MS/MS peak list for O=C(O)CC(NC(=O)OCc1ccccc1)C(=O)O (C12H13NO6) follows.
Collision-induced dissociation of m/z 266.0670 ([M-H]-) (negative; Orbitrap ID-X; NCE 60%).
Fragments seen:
>30%: m/z 71.013 / 41.998 [CNO-]
5-30%: m/z 115.003 / 114.019 / 72.008
<5%: m/z 70.029 / 60.008 [CH2NO2-]
